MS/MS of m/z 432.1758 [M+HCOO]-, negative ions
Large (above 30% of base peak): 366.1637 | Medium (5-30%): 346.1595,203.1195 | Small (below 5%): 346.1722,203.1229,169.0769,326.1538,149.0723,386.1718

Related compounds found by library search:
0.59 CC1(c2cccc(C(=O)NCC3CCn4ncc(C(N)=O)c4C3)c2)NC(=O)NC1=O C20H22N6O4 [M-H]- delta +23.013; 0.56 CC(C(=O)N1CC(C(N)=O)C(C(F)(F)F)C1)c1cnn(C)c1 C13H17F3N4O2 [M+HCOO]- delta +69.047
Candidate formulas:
C20H28ClF2NO2 (-0.2 ppm), C18H24F3N3O3 (+1.6 ppm), C17H35Cl2NO2S (+2.7 ppm), C16H35ClNO3PS (+3.1 ppm), C14H20F3N9O (+8.5 ppm); 81 CHNOPSFCl formulas within 10 ppm
Formula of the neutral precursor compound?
C18H24F3N3O3
Structure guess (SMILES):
O=C(NC1CCN(C(=O)c2ccco2)CC1)C1CCCN(CC(F)(F)F)C1
Identify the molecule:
N-[1-(furan-2-carbonyl)piperidin-4-yl]-1-(2,2,2-trifluoroethyl)piperidine-3-carboxamide
MS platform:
Bruker timsTOF Pro 2
Collision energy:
40 eV
CCS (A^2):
202.6
